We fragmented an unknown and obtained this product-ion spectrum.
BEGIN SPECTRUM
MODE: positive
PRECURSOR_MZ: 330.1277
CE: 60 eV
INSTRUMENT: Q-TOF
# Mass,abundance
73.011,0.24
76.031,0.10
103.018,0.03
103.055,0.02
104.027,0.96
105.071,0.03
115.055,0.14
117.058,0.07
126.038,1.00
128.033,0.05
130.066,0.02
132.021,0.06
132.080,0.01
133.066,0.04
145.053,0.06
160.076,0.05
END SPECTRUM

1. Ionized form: [M+H]+
2. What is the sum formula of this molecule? C17H19N3O2S
3. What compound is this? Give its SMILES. Cc1csc(CCNC(=O)c2ccc(C(=O)NC3CC3)cc2)n1
